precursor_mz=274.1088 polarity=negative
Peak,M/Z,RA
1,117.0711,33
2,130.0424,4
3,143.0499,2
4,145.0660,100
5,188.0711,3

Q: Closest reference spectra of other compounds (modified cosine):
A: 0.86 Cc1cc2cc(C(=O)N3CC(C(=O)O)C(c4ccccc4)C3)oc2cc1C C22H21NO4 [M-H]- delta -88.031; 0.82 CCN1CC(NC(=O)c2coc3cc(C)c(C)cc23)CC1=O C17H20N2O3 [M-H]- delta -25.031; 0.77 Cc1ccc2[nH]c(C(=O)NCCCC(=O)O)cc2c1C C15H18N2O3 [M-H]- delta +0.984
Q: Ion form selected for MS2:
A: [M-H]-
Q: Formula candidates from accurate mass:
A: C15H17NO4 (+1.2 ppm), C8H17N7O2S (-1.3 ppm), C13H19F2NOS (+1.9 ppm), C10H20F3NO2S (-2.2 ppm), C10H18ClN5O2 (+4.3 ppm); 17 CHNOPSFCl formulas within 10 ppm
Q: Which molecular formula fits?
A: C15H17NO4
Q: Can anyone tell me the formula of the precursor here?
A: C15H16NO4-
Q: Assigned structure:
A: Cc1ccc2c(c1)C=C(C(=O)NC(C)CC(=O)O)CO2
Q: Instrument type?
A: Bruker timsTOF Pro 2
Q: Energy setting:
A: 40 eV
Q: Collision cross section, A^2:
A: 172.4
